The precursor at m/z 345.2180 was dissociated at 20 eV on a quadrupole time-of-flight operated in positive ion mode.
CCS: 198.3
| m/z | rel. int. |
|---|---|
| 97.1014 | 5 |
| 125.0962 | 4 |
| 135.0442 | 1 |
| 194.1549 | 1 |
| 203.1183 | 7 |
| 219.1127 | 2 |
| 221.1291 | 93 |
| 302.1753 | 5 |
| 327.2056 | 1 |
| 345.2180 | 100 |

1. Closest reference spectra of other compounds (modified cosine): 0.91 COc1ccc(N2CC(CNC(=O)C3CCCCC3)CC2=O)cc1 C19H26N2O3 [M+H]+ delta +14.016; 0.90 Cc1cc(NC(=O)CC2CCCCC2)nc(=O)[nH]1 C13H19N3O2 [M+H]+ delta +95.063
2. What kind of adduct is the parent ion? [M+H]+
3. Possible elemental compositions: C13H28N8OS (+0.1 ppm), C20H28N2O3 (+2.1 ppm), C17H32ClF3O (+3.9 ppm), C20H28F4 (-5.8 ppm), C15H26F2N6O (-8.4 ppm); 27 CHNOPSFCl formulas within 10 ppm
4. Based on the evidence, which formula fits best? C20H28N2O3
5. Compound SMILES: O=C(O)c1ccc(CN2CCN(C(=O)CC3CCCCC3)CC2)cc1
